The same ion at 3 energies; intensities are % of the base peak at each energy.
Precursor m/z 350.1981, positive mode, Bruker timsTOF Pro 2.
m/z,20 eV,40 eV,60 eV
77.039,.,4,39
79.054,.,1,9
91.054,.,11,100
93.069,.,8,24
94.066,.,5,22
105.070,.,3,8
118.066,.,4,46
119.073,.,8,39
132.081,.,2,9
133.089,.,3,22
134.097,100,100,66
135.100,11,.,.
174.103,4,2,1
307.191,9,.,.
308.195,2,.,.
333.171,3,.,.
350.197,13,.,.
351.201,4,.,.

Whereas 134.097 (C9H12N+) is the most intense fragment under gentle conditions, 91.054 (C7H7+) prevails under harsh ones.
1. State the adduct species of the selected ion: [M+H]+
2. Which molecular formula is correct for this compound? C20H23N5O
3. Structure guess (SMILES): CN(C)c1cccc(CNC(=O)Nc2nn(C)cc2-c2ccccc2)c1
